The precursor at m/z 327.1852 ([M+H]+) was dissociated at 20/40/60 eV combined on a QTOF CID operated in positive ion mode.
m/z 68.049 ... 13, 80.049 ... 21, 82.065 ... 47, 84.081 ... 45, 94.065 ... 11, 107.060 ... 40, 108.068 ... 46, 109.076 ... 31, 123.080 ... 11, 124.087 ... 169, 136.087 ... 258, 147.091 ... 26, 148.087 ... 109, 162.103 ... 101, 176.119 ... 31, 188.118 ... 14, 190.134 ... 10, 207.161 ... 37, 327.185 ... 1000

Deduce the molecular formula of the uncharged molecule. C15H26N4O2S. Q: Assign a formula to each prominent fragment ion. 162.103 C9H12N3+, 148.087 C8H10N3+, 136.087 C7H10N3+, 124.087 C6H10N3+, 108.068 C6H8N2+, 107.060 C6H7N2+, 84.081 C5H10N+, 82.065 C5H8N+. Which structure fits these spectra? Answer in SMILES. CCCCS(=O)(=O)N1CCC(CNc2ncc(C)c(C)n2)C1.
